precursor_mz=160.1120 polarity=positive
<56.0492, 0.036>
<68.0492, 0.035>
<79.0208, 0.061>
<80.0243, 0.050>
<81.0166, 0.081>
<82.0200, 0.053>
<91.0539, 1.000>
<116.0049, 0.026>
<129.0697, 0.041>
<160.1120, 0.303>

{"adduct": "[M+H]+", "formula": "C11H13N", "fragments": "129.0697 C10H9+, 91.0539 C7H7+, 68.0492 C4H6N+, 56.0492 C3H6N+", "name": "pargyline", "smiles": "CN(CC#C)Cc1ccccc1", "instrument": "Orbitrap ID-X", "collision_energy": "15% (normalized)"}
